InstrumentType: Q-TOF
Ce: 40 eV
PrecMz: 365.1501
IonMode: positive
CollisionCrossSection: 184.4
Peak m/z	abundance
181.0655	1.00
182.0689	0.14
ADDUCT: [M+H]+
FORMULA: C21H20N2O4
PRECURSOR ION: C21H21N2O4+
SMILES: O=C(C1c2ccccc2Oc2ccccc21)N1CC2(CC(O)CNC2=O)C1
